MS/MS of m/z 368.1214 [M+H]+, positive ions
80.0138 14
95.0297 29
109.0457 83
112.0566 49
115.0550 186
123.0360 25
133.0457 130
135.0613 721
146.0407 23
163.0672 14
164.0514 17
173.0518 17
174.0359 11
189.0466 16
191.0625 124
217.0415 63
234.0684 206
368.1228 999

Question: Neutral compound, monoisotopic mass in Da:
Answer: 367.1132
Question: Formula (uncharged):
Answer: C20H15F2N3O2
Question: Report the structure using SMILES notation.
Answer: O=C(NC1CCc2ccc(F)cc21)c1ccc(=O)n(-c2ccccc2F)n1
Question: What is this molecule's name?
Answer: N-(6-fluoro-2,3-dihydro-1H-inden-1-yl)-1-(2-fluorophenyl)-6-oxo-1,6-dihydropyridazine-3-carboxamide
Question: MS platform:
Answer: Bruker timsTOF Pro 2
Question: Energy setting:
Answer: stepped 20/40/60 eV
Question: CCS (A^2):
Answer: 188.1
